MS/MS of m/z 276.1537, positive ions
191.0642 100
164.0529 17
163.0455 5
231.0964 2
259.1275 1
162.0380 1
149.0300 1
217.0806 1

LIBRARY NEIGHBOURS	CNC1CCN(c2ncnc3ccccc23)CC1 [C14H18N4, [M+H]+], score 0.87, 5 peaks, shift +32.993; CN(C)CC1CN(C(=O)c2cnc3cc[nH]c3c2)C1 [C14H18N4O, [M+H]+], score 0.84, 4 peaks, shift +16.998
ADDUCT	[M+H]+
CANDIDATE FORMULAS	C15H21N3S (+2.9 ppm), C11H21N3O5 (-6.2 ppm), C12H19F2N3O2 (+6.9 ppm), C12H25N3S2 (-9.3 ppm); 13 CHNOPSFCl formulas within 10 ppm
FORMULA	C15H21N3S
FRAGMENTS	191.0642 C10H11N2S+, 164.0529 C9H10NS+, 163.0455 C9H9NS+
SMILES	C1CC(C)(N)CCN1c1nc2c(C)cc(C)cc2s1
INSTRUMENT	Bruker timsTOF Pro 2
COLLISION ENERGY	40 eV
CCS	166.6
